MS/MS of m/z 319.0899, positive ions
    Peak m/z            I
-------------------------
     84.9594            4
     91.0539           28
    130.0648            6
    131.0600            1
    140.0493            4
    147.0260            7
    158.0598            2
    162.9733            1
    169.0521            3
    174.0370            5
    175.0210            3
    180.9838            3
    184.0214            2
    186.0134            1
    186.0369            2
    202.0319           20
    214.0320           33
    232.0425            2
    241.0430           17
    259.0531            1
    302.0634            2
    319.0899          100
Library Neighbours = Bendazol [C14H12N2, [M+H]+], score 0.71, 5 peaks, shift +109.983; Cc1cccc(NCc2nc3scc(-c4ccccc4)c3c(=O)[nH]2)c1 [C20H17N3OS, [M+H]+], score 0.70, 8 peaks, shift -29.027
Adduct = [M+H]+
Formula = C19H14N2OS
Diagnostic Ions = 91.0539 = benzyl/tropylium
Smiles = c1(-c2ccccc2)csc2nc(Cc3ccccc3)[nH]c(=O)c12
Instrument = Orbitrap ID-X
Collision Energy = NCE 20/45/60 merged
